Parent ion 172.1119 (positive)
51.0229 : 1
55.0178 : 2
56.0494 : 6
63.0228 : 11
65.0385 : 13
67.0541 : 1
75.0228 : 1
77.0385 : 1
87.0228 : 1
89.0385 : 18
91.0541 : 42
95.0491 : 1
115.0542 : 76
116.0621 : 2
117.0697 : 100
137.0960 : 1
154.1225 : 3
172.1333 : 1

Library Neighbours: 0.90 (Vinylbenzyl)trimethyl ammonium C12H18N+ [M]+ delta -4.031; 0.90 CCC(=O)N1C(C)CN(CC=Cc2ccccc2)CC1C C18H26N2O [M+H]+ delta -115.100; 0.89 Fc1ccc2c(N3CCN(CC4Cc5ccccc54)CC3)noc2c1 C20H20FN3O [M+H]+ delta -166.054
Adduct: [M+H]+
Candidate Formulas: C12H13N (-1.0 ppm)
Formula: C12H13N
Precursor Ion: C12H14N+
Class: Benzenoids / Indanes
Groups: secondary amine; benzene ring; alkyne
Smiles: C#CCNC1CCc2ccccc21
Name: rasagiline
Instrument: Orbitrap ID-X, MSn scans merged into one pseudo-MS2
Collision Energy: NCE 20/30/40/60 merged
